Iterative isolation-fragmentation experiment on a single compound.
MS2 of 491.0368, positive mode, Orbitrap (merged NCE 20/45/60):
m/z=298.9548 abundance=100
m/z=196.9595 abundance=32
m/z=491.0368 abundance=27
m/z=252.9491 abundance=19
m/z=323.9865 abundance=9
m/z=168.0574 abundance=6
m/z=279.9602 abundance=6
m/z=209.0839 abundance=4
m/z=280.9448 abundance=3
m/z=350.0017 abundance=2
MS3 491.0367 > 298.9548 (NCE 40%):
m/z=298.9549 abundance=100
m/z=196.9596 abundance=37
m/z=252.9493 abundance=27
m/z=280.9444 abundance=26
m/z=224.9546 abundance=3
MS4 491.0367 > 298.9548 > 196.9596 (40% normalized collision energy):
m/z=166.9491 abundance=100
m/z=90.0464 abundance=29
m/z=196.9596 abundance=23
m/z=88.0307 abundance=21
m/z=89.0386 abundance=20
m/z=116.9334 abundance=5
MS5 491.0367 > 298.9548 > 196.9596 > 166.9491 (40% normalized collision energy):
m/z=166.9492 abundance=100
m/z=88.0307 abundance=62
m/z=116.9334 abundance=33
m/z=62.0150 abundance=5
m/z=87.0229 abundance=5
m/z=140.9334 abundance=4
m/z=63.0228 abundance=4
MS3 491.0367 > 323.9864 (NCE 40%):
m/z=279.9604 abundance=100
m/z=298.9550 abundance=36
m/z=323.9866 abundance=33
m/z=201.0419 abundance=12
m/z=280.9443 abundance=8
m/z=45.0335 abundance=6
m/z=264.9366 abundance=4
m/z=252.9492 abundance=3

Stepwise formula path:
C22H21BrClN2O4+ -(C9H10ClN)-> C13H11BrNO4+
ADDUCT	[M+H]+
FORMULA	C22H20BrClN2O4
SMILES	COc1cc(Br)cc2cc(C(=O)N3CCN(c4ccc(C)c(Cl)c4)CC3)c(=O)oc12
